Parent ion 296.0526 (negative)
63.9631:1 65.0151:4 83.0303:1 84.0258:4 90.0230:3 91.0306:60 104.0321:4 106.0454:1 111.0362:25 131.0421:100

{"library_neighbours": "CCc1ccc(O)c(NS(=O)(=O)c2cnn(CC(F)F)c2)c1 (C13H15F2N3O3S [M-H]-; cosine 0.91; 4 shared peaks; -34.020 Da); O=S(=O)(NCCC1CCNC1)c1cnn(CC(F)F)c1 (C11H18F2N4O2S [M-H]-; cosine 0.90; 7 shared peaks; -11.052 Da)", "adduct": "[M-H]-", "neutral_mass": "297.0595", "formula": "C9H13F2N3O4S", "groups": "carboxylic acid, sulfonamide, pyrazole", "smiles": "CC(C(=O)O)N(C)S(=O)(=O)c1cnn(CC(F)F)c1", "instrument": "Bruker timsTOF Pro 2", "collision_energy": "60 eV", "ccs": "155.8"}
